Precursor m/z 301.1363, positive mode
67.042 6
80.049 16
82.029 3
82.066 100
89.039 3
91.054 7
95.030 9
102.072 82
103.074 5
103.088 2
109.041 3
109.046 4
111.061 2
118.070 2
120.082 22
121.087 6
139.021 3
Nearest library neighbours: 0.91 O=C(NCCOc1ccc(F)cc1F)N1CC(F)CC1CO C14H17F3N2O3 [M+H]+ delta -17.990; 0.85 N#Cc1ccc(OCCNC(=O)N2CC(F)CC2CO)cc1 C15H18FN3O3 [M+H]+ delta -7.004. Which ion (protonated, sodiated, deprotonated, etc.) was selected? [M+H]+. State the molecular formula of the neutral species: C14H18F2N2O3. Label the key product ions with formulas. 120.082 C5H11FNO+, 102.072 C5H9FN+, 91.054 C7H7+, 89.039 C7H5+, 82.066 C5H8N+, 82.029 C4H4NO+, 80.049 C5H6N+, 67.042 C4H5N+. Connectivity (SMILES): O=C(NCCOc1ccccc1F)N1CC(F)CC1CO. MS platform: Bruker timsTOF Pro 2. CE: 60 eV. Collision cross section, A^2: 166.2.
